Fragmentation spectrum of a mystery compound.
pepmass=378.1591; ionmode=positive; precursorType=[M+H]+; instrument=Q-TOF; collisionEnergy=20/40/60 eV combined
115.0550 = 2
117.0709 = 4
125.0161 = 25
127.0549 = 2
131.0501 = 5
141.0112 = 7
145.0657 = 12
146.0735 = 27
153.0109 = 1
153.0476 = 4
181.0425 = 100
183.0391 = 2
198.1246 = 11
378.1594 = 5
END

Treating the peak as [M+H]+ leaves a neutral of 378.1591 - 1.0073 = 377.1518 Da.
Entry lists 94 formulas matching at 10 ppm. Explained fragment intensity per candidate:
C17H23N5O3S -0.9 ppm, 100%
C14H21F2N5O5 +2.0 ppm, 100%
C19H24ClN3O3 +3.2 ppm, 100%
Equally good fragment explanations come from C19H24ClN3O3 and C17H23N5O3S. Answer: C19H24ClN3O3, with +3.2 ppm error and RDBE 9.
Fragment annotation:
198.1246 C9H16N3O2+, loss of C10H9ClO
181.0425 C10H10ClO+, loss of C9H15N3O2
145.0657 C10H9O+, loss of C9H16ClN3O2
141.0112 C7H6ClO+, loss of C12H19N3O2
131.0501 C9H7O+, loss of C10H18ClN3O2
125.0161 C7H6Cl+, loss of C12H19N3O3; chlorobenzyl
117.0709 C9H9+, loss of C10H16ClN3O3
Note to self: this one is CC(C)(C)c1noc(CCC(=O)NC2CCCOc3cc(Cl)ccc32)n1, C19H24ClN3O3.
